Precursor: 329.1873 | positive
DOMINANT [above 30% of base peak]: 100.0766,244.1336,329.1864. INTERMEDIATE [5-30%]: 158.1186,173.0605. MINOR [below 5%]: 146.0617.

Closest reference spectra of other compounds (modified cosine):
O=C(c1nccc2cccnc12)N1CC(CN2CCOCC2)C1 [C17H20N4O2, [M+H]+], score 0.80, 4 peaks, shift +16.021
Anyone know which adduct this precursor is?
[M+H]+
Molecular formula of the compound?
C19H24N2O3
Annotated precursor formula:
C19H25N2O3+
Main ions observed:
244.1336 C15H18NO2+, 173.0605 C11H9O2+, 100.0766 C5H10NO+
Any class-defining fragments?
100.0766 = methylene-morpholinium
What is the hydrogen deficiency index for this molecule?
9
What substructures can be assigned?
amide, tertiary amine, benzene ring, morpholine, furan
Can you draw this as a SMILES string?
CCc1ccc2occ(C(=O)N3CC(CN4CCOCC4)C3)c2c1
Instrument:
Bruker timsTOF Pro 2
Which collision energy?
20 eV
CCS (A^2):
177.1
